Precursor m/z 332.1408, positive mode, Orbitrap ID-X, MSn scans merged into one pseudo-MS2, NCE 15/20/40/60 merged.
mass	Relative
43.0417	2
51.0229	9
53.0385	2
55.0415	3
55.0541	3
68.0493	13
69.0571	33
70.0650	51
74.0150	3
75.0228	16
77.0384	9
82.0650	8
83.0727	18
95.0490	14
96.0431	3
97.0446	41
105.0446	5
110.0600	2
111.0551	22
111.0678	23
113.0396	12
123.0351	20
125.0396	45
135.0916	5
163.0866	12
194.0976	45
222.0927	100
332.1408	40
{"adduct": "[M+H]+", "neutral_mass": "331.1332", "precursor_ion": "C17H19FN3O3+", "fragments": "222.0927 C12H13FNO2+, 194.0976 C11H13FNO+, 125.0396 C7H6FO+, 97.0446 C6H6F+, 70.0650 C4H8N+", "formula": "C17H18FN3O3", "rdbe": "10", "groups": "amide; benzene ring; pyrrolidine; aryl fluoride", "smiles": "Cc1ccc(OC2CCN(C(=O)COc3ccccc3F)C2)nn1"}
